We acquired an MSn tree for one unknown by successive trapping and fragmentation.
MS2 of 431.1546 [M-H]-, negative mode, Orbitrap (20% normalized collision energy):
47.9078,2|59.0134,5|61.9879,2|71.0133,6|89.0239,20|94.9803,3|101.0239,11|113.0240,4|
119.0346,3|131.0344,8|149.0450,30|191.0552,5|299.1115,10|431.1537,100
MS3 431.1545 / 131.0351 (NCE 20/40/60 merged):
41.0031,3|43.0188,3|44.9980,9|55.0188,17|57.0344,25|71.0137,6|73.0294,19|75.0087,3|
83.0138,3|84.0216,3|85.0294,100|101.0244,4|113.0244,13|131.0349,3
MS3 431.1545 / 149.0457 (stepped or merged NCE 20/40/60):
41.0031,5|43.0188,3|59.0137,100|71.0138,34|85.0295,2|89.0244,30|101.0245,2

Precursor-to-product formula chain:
C19H27O11-, minus C14H20O7 gives C5H7O4-
C19H27O11-, minus C14H18O6 gives C5H9O5-
Formula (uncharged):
C19H28O11
Class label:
Organic oxygen compounds > Organooxygen compounds > Carbohydrates and carbohydrate conjugates
Chemical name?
Osmanthuside H
SMILES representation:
OCC1(O)COC(OCC2OC(OCCc3ccc(O)cc3)C(O)C(O)C2O)C1O
